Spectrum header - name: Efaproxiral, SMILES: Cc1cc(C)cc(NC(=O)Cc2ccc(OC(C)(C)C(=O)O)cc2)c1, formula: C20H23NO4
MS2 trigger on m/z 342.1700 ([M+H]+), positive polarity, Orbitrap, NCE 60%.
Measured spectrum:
S (30-100%): m/z 107.049 122.096
M (5-30%): m/z 59.049 107.073
W (0-5%): m/z 121.089 147.080
